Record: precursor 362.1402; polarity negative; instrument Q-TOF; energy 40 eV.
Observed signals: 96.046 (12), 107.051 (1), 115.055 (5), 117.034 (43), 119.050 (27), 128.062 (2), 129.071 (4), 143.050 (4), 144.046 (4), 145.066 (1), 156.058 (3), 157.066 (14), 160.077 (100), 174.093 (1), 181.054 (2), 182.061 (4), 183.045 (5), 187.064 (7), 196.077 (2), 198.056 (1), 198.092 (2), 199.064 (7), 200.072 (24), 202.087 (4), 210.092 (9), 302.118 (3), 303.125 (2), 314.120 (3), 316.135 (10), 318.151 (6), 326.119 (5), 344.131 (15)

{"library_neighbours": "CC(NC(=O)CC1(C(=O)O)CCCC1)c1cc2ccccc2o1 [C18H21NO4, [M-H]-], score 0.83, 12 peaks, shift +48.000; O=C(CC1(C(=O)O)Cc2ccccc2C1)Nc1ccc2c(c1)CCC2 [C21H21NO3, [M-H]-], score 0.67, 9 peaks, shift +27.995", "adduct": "[M-H]-", "formula": "C22H21NO4", "rdbe": "13", "name": "2-({[1-(1-benzofuran-2-yl)ethyl]carbamoyl}methyl)-2,3-dihydro-1H-indene-2-carboxylic acid", "smiles": "c1c(C(C)NC(=O)CC2(C(=O)O)Cc3ccccc3C2)oc2ccccc12"}
